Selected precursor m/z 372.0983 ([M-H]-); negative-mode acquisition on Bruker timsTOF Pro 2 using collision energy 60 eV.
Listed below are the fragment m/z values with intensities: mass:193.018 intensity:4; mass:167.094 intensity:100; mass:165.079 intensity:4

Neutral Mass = 373.1054
Formula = C16H16ClN7O2
Fragments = 167.094 C7H11N4O-; 165.079 C7H9N4O-
Smiles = O=C(c1cn(-c2ccccc2Cl)nn1)N1CCCC(c2nc(=O)[nH][nH]2)C1
